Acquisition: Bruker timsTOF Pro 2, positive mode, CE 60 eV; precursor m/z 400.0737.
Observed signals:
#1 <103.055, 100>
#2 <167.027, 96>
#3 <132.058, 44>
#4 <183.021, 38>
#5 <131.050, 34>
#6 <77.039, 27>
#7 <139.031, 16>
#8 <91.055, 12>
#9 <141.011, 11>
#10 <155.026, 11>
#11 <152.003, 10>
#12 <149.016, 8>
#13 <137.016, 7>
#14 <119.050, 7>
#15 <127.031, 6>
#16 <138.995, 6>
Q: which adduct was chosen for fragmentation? [M+H]+
Which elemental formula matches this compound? C16H18ClN3O5S
Proposed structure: Cc1nnc(C2CN(S(=O)(=O)c3cc(Cl)c4c(c3)CC(C)O4)CCO2)o1
